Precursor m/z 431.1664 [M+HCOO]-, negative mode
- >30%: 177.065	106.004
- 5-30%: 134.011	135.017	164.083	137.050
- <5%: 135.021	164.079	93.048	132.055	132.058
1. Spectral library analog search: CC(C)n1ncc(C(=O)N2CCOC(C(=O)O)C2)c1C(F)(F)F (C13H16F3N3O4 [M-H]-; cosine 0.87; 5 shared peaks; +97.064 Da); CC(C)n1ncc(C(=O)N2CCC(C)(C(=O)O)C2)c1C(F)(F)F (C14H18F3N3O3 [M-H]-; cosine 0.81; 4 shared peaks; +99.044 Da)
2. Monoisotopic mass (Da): 386.1678
3. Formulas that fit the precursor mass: C16H21F3N6O2 (+1.0 ppm), C11H24F2N8O3S (+5.7 ppm), C19H28FO5P (+6.1 ppm), C23H27ClO3 (+8.6 ppm); 98 CHNOPSFCl formulas within 10 ppm
4. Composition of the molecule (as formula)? C16H21F3N6O2
5. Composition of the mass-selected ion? C17H22F3N6O4-
6. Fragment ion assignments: 177.065 C7H8F3N2-, 164.083 C8H10N3O-, 137.050 C7H6FN2-
7. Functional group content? amide, methoxy, pyrazole, trifluoromethyl
8. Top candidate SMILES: COCc1nc2n(n1)CC(NC(=O)c1cnn(C(C)C)c1C(F)(F)F)CC2
9. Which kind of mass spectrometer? Bruker timsTOF Pro 2
10. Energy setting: 60 eV
11. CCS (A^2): 206.0
